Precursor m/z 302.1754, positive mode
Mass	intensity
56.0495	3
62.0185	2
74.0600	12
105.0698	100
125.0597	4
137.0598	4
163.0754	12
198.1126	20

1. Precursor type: [M+H]+
2. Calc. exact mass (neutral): 301.1678
3. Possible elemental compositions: C10H25ClFN5O2 (+0.1 ppm), C18H23NO3 (+1.1 ppm), C11H23N7OS (-1.2 ppm), C13H24ClN5O (+3.9 ppm); 11 CHNOPSFCl formulas within 5 ppm
4. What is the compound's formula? C18H23NO3
5. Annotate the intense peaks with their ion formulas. 198.1126 C10H16NO3+; 105.0698 C8H9+; 74.0600 C3H8NO+
6. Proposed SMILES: COc1cccc(OCC(O)CNC(C)c2ccccc2)c1
7. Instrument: Orbitrap ID-X
8. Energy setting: NCE 30%
